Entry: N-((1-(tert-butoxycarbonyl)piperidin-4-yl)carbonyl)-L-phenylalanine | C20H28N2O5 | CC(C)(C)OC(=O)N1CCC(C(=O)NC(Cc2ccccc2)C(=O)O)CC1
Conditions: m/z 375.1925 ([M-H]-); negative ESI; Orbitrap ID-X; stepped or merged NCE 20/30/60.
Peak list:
mz,intensity
41.9979,21
72.0083,4
91.0544,17
125.0709,3
127.0866,10
147.0439,18
164.0703,38
231.1485,9
239.1383,6
257.1277,11
275.1381,59
375.1903,100
